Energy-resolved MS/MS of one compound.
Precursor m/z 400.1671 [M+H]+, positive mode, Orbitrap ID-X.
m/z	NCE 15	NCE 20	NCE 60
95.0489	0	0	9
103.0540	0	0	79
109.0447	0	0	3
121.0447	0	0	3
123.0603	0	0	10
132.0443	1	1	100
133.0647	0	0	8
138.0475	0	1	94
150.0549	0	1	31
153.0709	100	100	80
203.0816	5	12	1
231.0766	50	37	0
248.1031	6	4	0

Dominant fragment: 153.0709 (C9H10FO+) at low energy, 132.0443 (C8H6NO+) at high energy.
Fragmentation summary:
231.0766 C12H11N2O3+, 203.0816 C11H11N2O2+, 153.0709 C9H10FO+, 138.0475 C8H7FO+, 132.0443 C8H6NO+, 123.0603 C8H8F+, 103.0540 C8H7+
Identify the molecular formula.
C21H22FN3O4
In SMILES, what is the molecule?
c1cc(OC)c(C(C)NC(=O)Cn2c(=O)n(CC)c(=O)c3ccccc32)cc1F
